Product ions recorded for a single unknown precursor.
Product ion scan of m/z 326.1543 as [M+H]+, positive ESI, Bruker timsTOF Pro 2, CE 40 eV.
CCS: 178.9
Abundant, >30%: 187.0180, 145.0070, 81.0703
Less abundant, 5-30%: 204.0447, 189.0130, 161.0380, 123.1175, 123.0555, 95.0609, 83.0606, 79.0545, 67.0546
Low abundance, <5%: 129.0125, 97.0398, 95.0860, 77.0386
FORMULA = C15H23N3O3S
SMILES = c1cnc(S(=O)(=O)CC(=O)NC(C)C2CC3CCC2C3)n1C
